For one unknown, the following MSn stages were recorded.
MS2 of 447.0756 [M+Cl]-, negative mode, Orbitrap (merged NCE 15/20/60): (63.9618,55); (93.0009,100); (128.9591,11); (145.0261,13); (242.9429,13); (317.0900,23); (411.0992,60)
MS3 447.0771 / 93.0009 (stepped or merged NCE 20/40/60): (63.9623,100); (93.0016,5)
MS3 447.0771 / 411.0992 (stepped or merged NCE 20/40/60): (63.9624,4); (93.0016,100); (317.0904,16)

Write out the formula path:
C19H19ClF3N2O3S-, minus C17H14ClF3N2O gives C2H5O2S-
C19H19ClF3N2O3S-, minus ClH gives C19H18F3N2O3S-
What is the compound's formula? C19H19F3N2O3S. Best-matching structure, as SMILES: CCS(=O)(=O)N1CCCc2cc(NC(=O)c3ccccc3C(F)(F)F)ccc21.
